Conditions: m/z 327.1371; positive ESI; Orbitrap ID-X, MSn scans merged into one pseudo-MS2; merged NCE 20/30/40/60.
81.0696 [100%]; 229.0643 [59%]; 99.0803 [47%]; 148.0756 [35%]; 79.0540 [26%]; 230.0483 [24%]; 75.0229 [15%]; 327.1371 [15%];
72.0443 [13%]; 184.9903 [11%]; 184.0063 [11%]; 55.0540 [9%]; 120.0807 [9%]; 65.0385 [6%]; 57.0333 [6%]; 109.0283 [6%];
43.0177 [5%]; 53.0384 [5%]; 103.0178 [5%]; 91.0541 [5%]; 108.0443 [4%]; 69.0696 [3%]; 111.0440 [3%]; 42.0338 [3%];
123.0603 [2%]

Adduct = [M+H]+
Candidate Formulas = C15H22N2O4S (-0.6 ppm), C13H24FO6P (+1.1 ppm), C13H16F2N6O2 (-1.4 ppm); 27 CHNOPSFCl formulas within 5 ppm
Formula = C15H22N2O4S
Fragments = 229.0643 C9H13N2O3S+; 184.0063 C7H6NO3S+; 148.0756 C9H10NO+; 99.0803 C6H11O+; 81.0696 C6H9+; 79.0540 C6H7+; 75.0229 C6H3+; 72.0443 C3H6NO+
Smiles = CN(C)C(=O)c1cccc(S(=O)(=O)NC2CCCOCC2)c1
